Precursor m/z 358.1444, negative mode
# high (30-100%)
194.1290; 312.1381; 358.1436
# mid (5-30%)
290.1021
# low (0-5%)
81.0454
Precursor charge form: [M+HCOO]-
What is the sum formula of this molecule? C14H23N3O3S
Note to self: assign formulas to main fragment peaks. 312.1381 C14H22N3O3S-; 194.1290 C10H16N3O-
Structure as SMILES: Cc1c(C(=O)NCC(C)(C)C)cnn1C1CCS(=O)(=O)C1
Which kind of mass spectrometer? Bruker timsTOF Pro 2
CE: 20 eV
CCS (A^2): 187.9
